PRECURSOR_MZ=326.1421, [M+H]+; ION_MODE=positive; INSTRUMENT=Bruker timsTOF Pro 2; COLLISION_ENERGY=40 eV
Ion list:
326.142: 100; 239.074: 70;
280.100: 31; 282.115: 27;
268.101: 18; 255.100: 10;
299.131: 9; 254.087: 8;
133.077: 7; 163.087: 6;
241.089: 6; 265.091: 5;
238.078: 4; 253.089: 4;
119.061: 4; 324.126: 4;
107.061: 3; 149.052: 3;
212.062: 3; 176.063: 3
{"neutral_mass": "325.1339", "precursor_ion": "C17H17FN5O+", "fragments": "282.115 C15H13FN5+; 280.100 C15H11FN5+; 239.074 C13H8FN4+", "neutral_losses": "C4H9NO (morpholine) to 239.074", "formula": "C17H16FN5O", "rdbe": "12", "groups": "aniline nitrogen; benzene ring; pyridine; morpholine; pyrimidine; aryl fluoride", "smiles": "Fc1cccc2c(Nc3ccc(N4CCOCC4)nc3)ncnc12"}
